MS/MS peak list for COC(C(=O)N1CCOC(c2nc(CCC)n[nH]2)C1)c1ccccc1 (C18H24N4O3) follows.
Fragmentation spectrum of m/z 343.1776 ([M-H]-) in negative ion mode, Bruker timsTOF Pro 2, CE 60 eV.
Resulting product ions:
- >30%: 95.0490, 123.0806 [C8H11O-], 124.0884 [C6H10N3-], 136.0882 [C7H10N3-], 138.0671 [C6H8N3O-], 149.0838 [C7H9N4-], 150.0912 [C9H12NO-], 165.1143 [C8H13N4-]
- 5-30%: 107.0492 [C7H7O-], 109.0279 [C6H5O2-], 177.1144 [C9H13N4-], 195.1248 [C9H15N4O-]
- <5%: 94.0403 [C4H4N3-], 193.1077 [C9H13N4O-]
CCS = 185.2
